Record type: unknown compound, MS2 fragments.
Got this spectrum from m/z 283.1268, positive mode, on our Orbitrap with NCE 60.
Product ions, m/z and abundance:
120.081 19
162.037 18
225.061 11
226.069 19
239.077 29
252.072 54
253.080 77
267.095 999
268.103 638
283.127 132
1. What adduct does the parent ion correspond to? [M]+
2. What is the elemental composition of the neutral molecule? C17H19N2S+
3. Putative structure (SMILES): [n+]1(C)c(-c2ccc(N(C)C)cc2)sc2cc(C)ccc21
4. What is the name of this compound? 4-(3,6-dimethyl-2,3-dihydro-1,3-benzothiazol-2-ylidene)-N,N-dimethylcyclohexa-2,5-dien-1-iminium
